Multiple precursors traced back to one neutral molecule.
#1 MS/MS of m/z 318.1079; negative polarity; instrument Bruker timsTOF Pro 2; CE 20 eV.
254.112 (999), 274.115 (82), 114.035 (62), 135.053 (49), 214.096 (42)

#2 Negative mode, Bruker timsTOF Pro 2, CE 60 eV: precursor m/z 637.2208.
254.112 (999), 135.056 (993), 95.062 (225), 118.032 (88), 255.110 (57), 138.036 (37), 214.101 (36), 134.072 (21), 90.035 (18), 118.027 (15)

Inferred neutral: 319.1152 from 318.1079 as [M-H]-; 319.1140 from 637.2208 as [2M-H]-
Which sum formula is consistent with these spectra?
C13H16F3N3O3
For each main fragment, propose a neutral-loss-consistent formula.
from the [M-H]- precursor, 274.115 C12H15F3N3O-; 254.112 C12H14F2N3O-; 214.096 C12H12N3O-
In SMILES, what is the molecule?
Cc1cc(C)n(CC(=O)N2CCC(C(=O)O)(C(F)(F)F)C2)n1
